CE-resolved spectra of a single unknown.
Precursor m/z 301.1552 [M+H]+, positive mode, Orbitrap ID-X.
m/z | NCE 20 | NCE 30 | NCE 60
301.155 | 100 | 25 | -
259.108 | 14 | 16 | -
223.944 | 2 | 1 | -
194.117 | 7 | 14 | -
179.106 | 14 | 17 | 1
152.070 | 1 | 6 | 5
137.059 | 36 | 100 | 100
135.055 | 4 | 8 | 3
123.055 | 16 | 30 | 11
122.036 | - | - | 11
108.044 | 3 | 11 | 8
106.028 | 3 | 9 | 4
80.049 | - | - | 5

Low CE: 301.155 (C17H21N2O3+) most intense. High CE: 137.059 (C8H9O2+) most intense.
Determine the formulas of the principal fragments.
259.108 C14H15N2O3+, 194.117 C11H16NO2+, 179.106 C11H15O2+, 137.059 C8H9O2+, 123.055 C6H7N2O+, 122.036 C7H6O2+, 108.044 C6H6NO+
Composition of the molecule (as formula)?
C17H20N2O3
Molecular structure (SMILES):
CCCOc1ccc(CNC(=O)c2cccnc2)cc1OC
